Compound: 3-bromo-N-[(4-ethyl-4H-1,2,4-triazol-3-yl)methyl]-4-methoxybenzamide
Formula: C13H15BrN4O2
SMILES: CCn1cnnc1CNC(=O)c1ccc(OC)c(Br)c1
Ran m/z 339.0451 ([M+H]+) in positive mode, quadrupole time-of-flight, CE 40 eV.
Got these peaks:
# big peaks (>30%)
212.9555 [C8H6BrO2+]
# mid-size peaks (5-30%)
184.9599 [C7H6BrO+] 154.9498 [C6H4Br+] 78.0470 [C6H6+]
# small peaks (<5%)
169.9356 110.0714 [C5H8N3+]
